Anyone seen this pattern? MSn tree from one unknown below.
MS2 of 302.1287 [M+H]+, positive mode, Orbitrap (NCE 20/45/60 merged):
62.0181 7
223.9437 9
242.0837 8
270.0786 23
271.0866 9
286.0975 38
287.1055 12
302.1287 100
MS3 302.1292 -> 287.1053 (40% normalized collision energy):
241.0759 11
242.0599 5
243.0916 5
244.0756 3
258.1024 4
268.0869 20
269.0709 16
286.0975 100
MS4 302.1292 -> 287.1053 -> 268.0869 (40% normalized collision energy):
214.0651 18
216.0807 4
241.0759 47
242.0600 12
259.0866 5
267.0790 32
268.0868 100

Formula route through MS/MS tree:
C19H16N3O+ -(CH3)-> C18H13N3O+ -(H3O)-> C18H10N3+
1. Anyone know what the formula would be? C19H15N3O
2. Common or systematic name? 2-amino-6-methoxy-4,5-diphenylnicotinonitrile
3. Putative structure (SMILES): COc1nc(N)c(C#N)c(-c2ccccc2)c1-c1ccccc1
